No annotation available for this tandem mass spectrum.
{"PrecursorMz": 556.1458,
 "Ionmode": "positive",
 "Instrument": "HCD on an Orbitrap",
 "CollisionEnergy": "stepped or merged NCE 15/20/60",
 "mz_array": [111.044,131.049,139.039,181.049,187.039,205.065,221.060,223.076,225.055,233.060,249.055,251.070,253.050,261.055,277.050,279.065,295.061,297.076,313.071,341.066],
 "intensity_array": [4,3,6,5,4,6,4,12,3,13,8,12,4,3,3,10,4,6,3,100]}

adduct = [M+NH4]+
fragments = 341.066 C18H13O7+, 279.065 C17H11O4+, 251.070 C16H11O3+, 233.060 C16H9O2+, 223.076 C15H11O2+
formula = C27H22O12
smiles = O=C(O)C=Cc1ccc(O)c2c1C(C(=O)OC(Cc1ccc(O)c(O)c1)C(=O)O)C(c1ccc(O)c(O)c1)O2
